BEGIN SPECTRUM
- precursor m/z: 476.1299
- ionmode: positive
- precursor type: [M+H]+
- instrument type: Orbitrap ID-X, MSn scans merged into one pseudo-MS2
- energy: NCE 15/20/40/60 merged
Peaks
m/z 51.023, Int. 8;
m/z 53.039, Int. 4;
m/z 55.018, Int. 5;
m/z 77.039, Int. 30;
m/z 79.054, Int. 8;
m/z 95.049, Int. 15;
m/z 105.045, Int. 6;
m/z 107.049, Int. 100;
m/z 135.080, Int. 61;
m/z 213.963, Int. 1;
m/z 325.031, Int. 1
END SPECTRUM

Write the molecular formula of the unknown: C22H25N3O5S2
Putative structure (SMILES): CCOc1ccc(CNC(=O)C2CCN(S(=O)(=O)c3ccc4[nH]c(=O)sc4c3)CC2)cc1
Molecule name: N-[(4-ETHOXYPHENYL)METHYL]-1-[(2-OXO-2,3-DIHYDRO-1,3-BENZOTHIAZOL-6-YL)SULFONYL]PIPERIDINE-4-CARBOXAMIDE
